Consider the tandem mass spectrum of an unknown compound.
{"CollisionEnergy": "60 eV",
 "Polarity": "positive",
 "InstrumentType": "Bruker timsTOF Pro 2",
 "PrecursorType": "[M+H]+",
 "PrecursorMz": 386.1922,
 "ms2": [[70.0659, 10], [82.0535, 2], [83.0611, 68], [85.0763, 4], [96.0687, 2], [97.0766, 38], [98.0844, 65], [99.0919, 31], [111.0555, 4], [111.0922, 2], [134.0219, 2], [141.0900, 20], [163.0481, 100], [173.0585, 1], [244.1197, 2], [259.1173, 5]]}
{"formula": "C16H22F3N7O", "smiles": "CN1CCN(C(=O)NCc2cn(C)nc2C(F)(F)F)CC1c1nccn1C"}
